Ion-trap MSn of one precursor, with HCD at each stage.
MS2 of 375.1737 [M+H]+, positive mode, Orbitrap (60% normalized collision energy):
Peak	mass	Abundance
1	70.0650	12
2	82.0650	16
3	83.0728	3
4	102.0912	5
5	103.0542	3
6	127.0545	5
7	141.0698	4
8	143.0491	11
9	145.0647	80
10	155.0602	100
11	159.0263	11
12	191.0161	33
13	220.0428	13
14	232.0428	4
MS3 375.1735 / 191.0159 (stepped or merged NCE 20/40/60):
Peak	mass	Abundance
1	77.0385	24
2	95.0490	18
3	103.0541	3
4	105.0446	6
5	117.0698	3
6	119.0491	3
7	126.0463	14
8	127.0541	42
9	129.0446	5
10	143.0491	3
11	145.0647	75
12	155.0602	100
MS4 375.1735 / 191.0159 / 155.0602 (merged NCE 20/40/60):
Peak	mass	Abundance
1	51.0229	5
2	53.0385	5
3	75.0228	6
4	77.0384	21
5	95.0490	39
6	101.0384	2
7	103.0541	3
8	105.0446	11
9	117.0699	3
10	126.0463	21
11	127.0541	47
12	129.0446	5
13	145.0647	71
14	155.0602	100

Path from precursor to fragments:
C20H27N2O3S+, minus C10H20N2O gives C10H7O2S+
Empirical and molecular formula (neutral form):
C20H26N2O3S
Deduced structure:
COC1CCN(C2CCN(S(=O)(=O)c3cccc4ccccc34)CC2)C1
